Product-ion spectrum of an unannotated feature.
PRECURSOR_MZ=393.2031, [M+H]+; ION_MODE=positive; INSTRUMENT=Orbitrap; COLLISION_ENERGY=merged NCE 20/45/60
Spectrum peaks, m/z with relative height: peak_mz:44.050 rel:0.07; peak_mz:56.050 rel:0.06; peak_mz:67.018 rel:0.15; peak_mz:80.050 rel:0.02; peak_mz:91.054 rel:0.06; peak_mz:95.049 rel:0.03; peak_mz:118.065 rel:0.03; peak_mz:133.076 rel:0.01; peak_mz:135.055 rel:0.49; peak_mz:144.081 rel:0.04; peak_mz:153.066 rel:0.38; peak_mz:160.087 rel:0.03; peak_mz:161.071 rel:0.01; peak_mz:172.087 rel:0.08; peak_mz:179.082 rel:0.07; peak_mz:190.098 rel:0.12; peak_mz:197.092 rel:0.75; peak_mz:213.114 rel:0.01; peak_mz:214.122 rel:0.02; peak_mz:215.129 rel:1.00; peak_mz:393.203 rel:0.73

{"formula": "C21H24N6O2", "smiles": "n1nc(Cc2ccccc2)n2c1CN(C(=O)c1n[nH]c3c1CC(C)OC3C)CC2"}
